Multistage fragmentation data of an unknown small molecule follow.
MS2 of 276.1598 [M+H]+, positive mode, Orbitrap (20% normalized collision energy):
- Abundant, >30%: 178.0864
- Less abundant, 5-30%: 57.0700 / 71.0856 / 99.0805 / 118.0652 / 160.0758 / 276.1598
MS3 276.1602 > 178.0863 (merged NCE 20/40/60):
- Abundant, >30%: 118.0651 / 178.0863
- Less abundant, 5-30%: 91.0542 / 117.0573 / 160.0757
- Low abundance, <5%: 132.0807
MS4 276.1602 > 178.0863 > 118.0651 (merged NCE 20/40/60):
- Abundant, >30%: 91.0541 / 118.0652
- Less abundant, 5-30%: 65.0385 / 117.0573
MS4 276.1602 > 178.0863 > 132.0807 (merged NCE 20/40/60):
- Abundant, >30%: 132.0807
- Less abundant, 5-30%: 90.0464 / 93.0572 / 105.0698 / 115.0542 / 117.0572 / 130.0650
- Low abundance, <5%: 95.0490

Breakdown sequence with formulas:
C16H22NO3+ -(C6H10O)-> C10H12NO2+ -(C2H4O2)-> C8H8N+
C16H22NO3+ -(C6H10O)-> C10H12NO2+ -(CH2O2)-> C9H10N+
{"formula": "C16H21NO3", "smiles": "CC(C)(C)CC(=O)N1CC(CC(=O)O)c2ccccc21"}
